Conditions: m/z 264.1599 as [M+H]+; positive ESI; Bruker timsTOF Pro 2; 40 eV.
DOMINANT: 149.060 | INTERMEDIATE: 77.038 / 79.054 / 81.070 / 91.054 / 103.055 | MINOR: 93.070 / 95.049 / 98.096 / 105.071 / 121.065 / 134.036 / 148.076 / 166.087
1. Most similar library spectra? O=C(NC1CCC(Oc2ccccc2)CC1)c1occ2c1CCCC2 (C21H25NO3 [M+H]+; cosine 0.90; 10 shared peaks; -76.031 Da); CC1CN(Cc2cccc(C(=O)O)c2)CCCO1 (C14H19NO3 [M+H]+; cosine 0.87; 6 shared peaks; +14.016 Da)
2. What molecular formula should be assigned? C15H21NO3
3. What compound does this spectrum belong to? 4-ethyl-2-hydroxy-N-(3-hydroxy-2,2-dimethylcyclobutyl)benzamide
4. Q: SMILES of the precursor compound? CCc1ccc(C(=O)NC2CC(O)C2(C)C)c(O)c1
